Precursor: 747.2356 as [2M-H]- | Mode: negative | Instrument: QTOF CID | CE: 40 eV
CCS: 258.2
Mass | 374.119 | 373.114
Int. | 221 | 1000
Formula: C18H19FN4O2S.
